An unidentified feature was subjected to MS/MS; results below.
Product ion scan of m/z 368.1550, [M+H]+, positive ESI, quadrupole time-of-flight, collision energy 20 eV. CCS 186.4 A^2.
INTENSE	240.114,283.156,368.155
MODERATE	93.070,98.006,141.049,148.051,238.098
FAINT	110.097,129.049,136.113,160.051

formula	C19H21N5OS
smiles	CN(Cc1nccs1)C1CC12CCN(C(=O)c1ccc(C#N)cn1)CC2
